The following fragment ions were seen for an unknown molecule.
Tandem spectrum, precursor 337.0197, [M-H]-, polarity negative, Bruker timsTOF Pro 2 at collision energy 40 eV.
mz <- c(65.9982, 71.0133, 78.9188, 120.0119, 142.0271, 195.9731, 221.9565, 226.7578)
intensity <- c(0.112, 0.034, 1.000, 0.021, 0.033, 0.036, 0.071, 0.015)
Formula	C14H15BrN2O3
Smiles	CN(CCC(=O)O)Cc1ncc(-c2ccccc2Br)o1
